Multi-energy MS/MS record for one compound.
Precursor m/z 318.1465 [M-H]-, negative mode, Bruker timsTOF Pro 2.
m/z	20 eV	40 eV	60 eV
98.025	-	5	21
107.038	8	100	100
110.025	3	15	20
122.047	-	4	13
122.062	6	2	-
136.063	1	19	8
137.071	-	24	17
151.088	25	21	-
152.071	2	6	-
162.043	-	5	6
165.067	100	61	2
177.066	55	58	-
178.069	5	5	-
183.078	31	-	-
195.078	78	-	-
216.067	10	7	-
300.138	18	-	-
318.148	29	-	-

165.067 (C8H9N2O2-) is most intense at low collision energy but is overtaken by 107.038 (C6H5NO-) at high collision energy.
1. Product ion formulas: 300.138 C16H18N3O3-; 195.078 C9H11N2O3-; 183.078 C8H11N2O3-; 177.066 C9H9N2O2-; 165.067 C8H9N2O2-; 151.088 C8H11N2O-; 137.071 C7H9N2O-; 110.025 C5H4NO2-
2. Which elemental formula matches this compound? C16H21N3O4
3. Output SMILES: COc1ccccc1N1CC(C(=O)NC(C)(C)C(N)=O)CC1=O
4. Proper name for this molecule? 2-{[1-(2-methoxyphenyl)-5-oxopyrrolidin-3-yl]formamido}-2-methylpropanamide
